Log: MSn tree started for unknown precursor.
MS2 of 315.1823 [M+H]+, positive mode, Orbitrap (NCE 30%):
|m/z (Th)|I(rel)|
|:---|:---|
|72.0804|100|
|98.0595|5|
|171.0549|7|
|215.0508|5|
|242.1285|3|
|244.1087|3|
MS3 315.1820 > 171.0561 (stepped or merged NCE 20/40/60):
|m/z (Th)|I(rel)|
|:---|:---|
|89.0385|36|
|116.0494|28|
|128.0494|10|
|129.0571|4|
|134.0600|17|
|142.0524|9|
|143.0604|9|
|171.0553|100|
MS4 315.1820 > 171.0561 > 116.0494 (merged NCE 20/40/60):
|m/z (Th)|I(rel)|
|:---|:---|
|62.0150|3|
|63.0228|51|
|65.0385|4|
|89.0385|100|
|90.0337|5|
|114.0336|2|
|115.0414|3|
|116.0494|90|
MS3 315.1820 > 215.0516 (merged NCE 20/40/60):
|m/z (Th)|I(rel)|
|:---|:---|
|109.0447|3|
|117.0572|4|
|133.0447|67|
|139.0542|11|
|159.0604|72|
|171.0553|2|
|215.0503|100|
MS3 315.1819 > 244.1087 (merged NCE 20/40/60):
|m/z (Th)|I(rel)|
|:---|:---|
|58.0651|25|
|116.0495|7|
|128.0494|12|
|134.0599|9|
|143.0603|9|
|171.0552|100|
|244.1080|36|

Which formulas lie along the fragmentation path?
C17H23N4O2+ -(C7H16N2O)-> C10H7N2O+ -(C2HNO)-> C8H6N+
C17H23N4O2+ -(C4H9N)-> C13H14N3O2+
FORMULA: C17H22N4O2
SMILES: CN(C)C(=O)Cn1ccc2cc(NC(=O)N3CCCC3)ccc21
